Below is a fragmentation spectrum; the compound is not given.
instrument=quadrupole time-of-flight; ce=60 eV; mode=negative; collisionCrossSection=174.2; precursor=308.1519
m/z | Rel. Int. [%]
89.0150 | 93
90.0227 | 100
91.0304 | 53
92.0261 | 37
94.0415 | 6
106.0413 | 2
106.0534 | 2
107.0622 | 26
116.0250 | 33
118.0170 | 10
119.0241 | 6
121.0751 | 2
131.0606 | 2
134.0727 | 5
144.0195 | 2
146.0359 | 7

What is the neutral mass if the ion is [M-H]-? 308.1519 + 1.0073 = 309.1592 Da.
Candidate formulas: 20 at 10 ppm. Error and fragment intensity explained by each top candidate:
C17H19N5O +0.7 ppm, 100%
C14H20FN5O2 -3.0 ppm, 100%
C15H24N3O2P -4.6 ppm, 100%
C16H24ClN3O -5.2 ppm, 99%
Tie-break: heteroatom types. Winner C17H19N5O (+0.7 ppm, RDBE 11); runner-up C14H20FN5O2 needs more element kinds.
Top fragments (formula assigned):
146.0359 C7H4N3O-, loss of C10H14N2
134.0727 C7H8N3-, loss of C10H10N2O
119.0241 C6H3N2O-, loss of C11H15N3
116.0250 C6H2N3-, loss of C11H16N2O
107.0622 C6H7N2-, loss of C11H11N3O
91.0304 C5H3N2-, loss of C12H15N3O
90.0227 C5H2N2-, loss of C12H16N3O
89.0150 C5HN2-, loss of C12H17N3O
Here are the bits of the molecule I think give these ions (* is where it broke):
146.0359 *CN(*)C(=O)c1ccc(C#N)[nH]1
119.0241 *C(=O)c1ccc(C#N)[nH]1
107.0622 *c1nccn1C1CC1
91.0304 *c1ccc(C#N)[nH]1
ID: CC1(C)CN(C(=O)c2ccc(C#N)[nH]2)C1c1nccn1C1CC1  FORMULA: C17H19N5O
Without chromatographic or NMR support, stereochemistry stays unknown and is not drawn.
